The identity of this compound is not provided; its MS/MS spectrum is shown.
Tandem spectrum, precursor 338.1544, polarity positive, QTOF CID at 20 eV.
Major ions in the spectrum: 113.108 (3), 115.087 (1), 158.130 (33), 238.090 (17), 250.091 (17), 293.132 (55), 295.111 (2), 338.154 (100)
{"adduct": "[M+H]+", "formula": "C16H23N3O3S", "smiles": "COc1cccc(SCC(=O)N2CCCN(CC(N)=O)CC2)c1"}
